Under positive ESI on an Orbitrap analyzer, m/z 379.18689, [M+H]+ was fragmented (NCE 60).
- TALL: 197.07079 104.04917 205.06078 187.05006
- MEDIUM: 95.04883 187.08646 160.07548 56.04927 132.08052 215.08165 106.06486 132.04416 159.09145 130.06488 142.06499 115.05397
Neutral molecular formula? C20H22N6O2
Annotation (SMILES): CCOc1cn(-c2ccccc2)nc1C(=O)N1CCN(c2ncccn2)CC1
